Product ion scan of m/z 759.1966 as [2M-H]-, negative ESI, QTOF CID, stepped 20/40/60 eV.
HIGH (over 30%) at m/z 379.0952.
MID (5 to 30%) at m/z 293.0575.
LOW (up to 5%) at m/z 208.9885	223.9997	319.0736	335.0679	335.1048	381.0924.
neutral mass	380.1018
precursor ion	C30H37F6N4O8S2-
fragments	335.1048 C14H18F3N2O2S-; 223.9997 C7H5F3NO2S-
formula	C15H19F3N2O4S
rdbe	6
smiles	O=C(O)CCCN1CCN(S(=O)(=O)c2cccc(C(F)(F)F)c2)CC1
